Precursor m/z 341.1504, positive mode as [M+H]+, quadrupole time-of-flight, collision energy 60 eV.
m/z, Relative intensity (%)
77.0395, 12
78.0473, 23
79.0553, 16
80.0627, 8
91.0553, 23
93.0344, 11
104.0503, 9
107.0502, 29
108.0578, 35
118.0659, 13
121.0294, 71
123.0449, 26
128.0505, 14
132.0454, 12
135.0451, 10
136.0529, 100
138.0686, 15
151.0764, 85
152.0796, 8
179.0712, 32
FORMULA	C19H20N2O4
GROUPS	amide, lactam, methoxy, benzene ring
SMILES	COc1cc(C)c(C(=O)Nc2ccc3c(c2)C(=O)NCC3)cc1OC
NAME	4,5-dimethoxy-2-methyl-N-(1-oxo-1,2,3,4-tetrahydroisoquinolin-7-yl)benzamide
